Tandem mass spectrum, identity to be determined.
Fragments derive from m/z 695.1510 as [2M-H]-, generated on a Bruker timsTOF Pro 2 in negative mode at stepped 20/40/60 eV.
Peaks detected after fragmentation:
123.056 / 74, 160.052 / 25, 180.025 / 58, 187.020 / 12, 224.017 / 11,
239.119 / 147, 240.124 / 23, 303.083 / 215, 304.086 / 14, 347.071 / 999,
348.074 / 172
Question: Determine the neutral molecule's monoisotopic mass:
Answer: 348.0780
Question: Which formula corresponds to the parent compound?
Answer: C16H16N2O5S
Question: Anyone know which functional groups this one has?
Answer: carboxylic acid; sulfonamide; benzene ring; pyridine
Question: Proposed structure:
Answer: C1CCc2c1cc(C(=O)O)cc2S(=O)(=O)Nc1cccn(C)c1=O
